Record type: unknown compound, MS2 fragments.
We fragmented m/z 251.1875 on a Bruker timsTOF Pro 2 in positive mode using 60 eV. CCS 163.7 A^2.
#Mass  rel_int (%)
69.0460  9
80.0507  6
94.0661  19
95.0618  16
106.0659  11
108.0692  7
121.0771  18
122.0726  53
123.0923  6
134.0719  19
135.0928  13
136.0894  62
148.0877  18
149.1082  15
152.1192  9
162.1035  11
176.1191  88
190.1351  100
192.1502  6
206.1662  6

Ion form [M+H]+; neutral M computed as 251.1875 - 1.0073 = 250.1802.
10 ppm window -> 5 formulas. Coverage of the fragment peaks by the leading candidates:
C10H23FN4O2 -1.1 ppm, 39%
C11H27N2O2P -3.2 ppm, 44%
C13H22N4O +3.4 ppm, 100%
C12H27ClN2O -3.9 ppm, 13%
C12H26O5 +8.8 ppm, 0%
Given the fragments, C13H22N4O is the most plausible formula (+3.4 ppm; RDBE 5).
Major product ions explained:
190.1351 C11H16N3+, loss of C2H7NO
176.1191 C10H14N3+, loss of C3H9NO
136.0894 C7H10N3+, loss of C6H13NO
134.0719 C7H8N3+, loss of C6H15NO
121.0771 C7H9N2+, loss of C6H14N2O
Verdict: CC(C)C(Nc1ccnc(C(C)(C)C)n1)C(N)=O (formula C13H22N4O).
